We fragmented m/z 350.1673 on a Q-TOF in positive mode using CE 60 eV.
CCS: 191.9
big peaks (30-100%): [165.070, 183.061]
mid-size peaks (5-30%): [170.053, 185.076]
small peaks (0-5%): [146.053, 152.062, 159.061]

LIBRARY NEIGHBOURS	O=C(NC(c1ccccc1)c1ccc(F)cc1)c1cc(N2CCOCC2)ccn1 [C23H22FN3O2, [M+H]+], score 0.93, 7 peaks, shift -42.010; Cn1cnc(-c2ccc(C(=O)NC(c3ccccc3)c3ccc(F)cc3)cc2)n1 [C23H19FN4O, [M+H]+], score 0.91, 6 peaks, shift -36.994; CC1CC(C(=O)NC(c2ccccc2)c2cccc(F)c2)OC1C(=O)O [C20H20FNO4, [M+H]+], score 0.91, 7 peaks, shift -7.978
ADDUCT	[M+H]+
FORMULA	C21H20FN3O
SMILES	O=C(NC(c1ccccc1)c1ccc(F)cc1)C1CCCc2[nH]cnc21
